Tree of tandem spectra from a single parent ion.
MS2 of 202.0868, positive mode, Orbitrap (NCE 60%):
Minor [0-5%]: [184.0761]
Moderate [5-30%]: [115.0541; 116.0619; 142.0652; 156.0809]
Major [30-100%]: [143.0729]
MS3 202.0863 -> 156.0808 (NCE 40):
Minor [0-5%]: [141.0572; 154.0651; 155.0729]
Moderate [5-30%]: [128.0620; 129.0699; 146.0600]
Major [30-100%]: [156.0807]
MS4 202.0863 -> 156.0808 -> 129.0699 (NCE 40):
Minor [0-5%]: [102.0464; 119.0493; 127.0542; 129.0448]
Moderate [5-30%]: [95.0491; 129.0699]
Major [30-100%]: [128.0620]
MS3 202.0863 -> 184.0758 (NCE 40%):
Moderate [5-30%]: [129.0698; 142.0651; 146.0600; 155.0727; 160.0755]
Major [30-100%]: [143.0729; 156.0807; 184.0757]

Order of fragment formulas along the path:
C12H12NO2+ -(CH2O2)-> C11H10N+ -(CHN)-> C10H9+
C12H12NO2+ -(H2O)-> C12H10NO+
Question: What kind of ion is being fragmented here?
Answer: [M+H]+
Question: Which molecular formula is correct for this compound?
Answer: C12H11NO2
Question: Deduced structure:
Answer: O=C(O)CCc1cncc2ccccc12
Question: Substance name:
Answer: 3-(isoquinolin-4-yl)propanoic acid
